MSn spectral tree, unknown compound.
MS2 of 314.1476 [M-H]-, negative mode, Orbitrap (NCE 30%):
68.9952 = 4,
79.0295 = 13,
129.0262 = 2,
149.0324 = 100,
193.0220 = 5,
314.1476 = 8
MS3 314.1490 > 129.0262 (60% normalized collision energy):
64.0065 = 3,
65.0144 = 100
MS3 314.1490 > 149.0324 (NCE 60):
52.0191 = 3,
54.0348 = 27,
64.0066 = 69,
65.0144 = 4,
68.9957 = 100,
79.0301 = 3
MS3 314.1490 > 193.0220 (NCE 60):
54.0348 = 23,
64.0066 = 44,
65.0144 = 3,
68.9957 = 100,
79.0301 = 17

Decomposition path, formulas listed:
C15H19F3N3O- -(C10H16FNO)-> C5H3F2N2-
C15H19F3N3O- -(C10H15NO)-> C5H4F3N2-
formula	C15H20F3N3O
smiles	CC(NC(=O)c1cc(C(F)(F)F)nn1C)C1CC2CCC1C2
name	N-(1-bicyclo[2.2.1]hept-2-ylethyl)-1-methyl-3-(trifluoromethyl)-1H-pyrazole-5-carboxamide
